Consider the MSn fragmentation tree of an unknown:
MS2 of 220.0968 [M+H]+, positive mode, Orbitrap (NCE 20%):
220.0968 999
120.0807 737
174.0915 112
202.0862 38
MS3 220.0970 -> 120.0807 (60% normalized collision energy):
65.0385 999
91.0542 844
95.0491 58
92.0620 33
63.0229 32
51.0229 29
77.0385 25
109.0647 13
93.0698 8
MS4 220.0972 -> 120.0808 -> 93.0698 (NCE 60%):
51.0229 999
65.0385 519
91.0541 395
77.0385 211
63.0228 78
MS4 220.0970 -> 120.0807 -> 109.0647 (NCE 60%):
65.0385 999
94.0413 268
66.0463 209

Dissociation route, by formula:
C12H14NO3+ -(C4H4O3)-> C8H10N+ -(CHN)-> C7H9+
1. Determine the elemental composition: C12H13NO3
2. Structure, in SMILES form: c1(C)cccc(N2CC(C(=O)O)CC2=O)c1
